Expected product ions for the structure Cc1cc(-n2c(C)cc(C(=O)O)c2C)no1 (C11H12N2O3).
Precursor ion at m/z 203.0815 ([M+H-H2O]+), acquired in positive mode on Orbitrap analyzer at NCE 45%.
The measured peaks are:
54.0336	999	C3H4N+
65.0383	511
79.0539	362	C6H7+
82.0284	477	C4H4NO+
92.0491	381	C6H6N+
93.0570	813	C6H7N+
106.0648	413	C7H8N+
120.0442	608	C7H6NO+
121.0519	581	C7H7NO+
122.0599	448	C7H8NO+
131.0602	371	C8H7N2+
132.0677	330	C8H8N2+
